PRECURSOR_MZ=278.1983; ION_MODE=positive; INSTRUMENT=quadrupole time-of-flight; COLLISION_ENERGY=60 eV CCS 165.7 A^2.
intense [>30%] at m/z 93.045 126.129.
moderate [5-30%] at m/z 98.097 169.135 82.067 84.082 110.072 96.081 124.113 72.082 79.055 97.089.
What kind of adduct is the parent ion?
[M+H]+
Top-ranked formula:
C14H23N5O
Compound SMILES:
CCN1CCC(CNC(=O)NCc2cnccn2)CC1
What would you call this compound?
3-[(1-ethylpiperidin-4-yl)methyl]-1-[(pyrazin-2-yl)methyl]urea
